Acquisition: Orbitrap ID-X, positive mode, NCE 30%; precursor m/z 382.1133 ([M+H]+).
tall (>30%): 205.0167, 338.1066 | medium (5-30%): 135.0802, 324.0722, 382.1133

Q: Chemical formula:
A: C19H17BClN3O3
Q: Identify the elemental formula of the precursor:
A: C19H18BClN3O3+
Q: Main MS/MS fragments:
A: 338.1066 C19H17ClN3O+; 324.0722 C16H12BClN3O2+; 205.0167 C10H6ClN2O+; 135.0802 C9H11O+
Q: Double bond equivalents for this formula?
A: 13
Q: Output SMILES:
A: CC1(C)OB(O)c2cc(NC(=O)c3ccc(-n4cccn4)cc3Cl)ccc21
